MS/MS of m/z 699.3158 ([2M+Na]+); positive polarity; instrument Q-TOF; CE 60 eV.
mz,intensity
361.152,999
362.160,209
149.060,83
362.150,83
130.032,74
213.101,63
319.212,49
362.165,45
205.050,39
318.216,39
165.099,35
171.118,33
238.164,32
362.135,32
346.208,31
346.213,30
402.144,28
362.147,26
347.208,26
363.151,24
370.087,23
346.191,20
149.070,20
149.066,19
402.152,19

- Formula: C20H22N2O3
- Which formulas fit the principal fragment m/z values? 361.152 C20H22N2NaO3+, 213.101 C13H13N2O+
- Compound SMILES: NC(=O)c1ccc(C(=O)N(CCc2ccccc2)C2CCOC2)cc1
